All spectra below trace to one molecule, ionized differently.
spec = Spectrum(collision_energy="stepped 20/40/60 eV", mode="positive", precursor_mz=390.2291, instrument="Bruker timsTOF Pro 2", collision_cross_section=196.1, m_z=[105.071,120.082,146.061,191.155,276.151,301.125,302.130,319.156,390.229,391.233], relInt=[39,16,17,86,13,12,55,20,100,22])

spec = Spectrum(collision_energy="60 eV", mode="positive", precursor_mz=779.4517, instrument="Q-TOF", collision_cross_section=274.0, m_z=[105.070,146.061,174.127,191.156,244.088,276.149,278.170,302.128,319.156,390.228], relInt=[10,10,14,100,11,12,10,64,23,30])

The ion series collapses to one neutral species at 389.2218 from 390.2291 as [M+H]+; 389.2222 from 779.4517 as [2M+H]+.
Which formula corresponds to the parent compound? C23H27N5O. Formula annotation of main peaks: from the [M+H]+ precursor, 319.156 C19H19N4O+; 302.130 C19H16N3O+; 191.155 C12H19N2+; 146.061 C9H8NO+; 105.071 C8H9+. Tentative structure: Cn1cc(-c2ccccc2)c(NC(=O)NCc2cccc(CN3CCCC3)c2)n1.
